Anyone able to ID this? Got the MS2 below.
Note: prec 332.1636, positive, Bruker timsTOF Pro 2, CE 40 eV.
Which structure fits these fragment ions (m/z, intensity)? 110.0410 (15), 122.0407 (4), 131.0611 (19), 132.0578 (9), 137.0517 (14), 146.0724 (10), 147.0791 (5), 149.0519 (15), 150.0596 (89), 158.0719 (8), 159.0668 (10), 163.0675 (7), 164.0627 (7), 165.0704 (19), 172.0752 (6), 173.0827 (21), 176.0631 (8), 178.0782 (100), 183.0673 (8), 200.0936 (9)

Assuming [M+H]+, what neutral mass results? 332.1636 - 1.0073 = 331.1563 Da.
Candidates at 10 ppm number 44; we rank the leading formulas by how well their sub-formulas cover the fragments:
C15H18FN7O +1.9 ppm, 96%
C12H19F2N7O2 -1.5 ppm, 85%
C12H22FN7OS -8.3 ppm, 85%
Since C15H18FN7O explains more fragment intensity than any rival, it was chosen (+1.9 ppm, RDBE 10).
Working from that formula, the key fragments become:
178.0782 C9H9FN3+, loss of C6H10N4O
176.0631 C9H7FN3+, loss of C6H12N4O
173.0827 C9H9N4+, loss of C6H10FN3O
159.0668 C8H7N4+, loss of C7H12FN3O
110.0410 C6H5FN+, loss of C9H14N6O
The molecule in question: 4-fluoro-3-(5-methyl-1H-1,2,3,4-tetrazol-1-yl)-N-{[5-(2-methylpropyl)-1,2,4-oxadiazol-3-yl]methyl}aniline (C15H18FN7O), SMILES C(Nc1ccc(F)c(-n2nnnc2C)c1)c1noc(CC(C)C)n1.
